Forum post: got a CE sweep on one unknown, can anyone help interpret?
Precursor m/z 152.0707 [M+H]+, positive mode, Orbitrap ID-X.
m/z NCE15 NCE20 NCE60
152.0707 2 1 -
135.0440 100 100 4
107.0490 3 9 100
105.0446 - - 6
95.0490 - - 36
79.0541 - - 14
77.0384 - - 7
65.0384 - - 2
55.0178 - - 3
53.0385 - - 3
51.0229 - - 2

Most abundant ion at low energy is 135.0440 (C8H7O2+); at high energy it is 107.0490 (C7H7O+).
fragments: 135.0440 C8H7O2+, 107.0490 C7H7O+, 95.0490 C6H7O+, 79.0541 C6H7+
formula: C8H9NO2
smiles: NCc1ccc(C(=O)O)cc1
name: 4-(Aminomethyl)benzoic acid
